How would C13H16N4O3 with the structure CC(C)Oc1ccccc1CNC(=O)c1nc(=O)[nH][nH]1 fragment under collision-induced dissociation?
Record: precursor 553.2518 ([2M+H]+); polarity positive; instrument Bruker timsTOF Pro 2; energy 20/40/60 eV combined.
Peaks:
   ProductMz       Height
-------------------------
     79.0550           43
    107.0499          999
    109.0503          114
    129.0428           62
    149.0924          200
    149.0971          256
    150.1026          131
    235.0839           74
    277.1303          142
CCS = 247.7
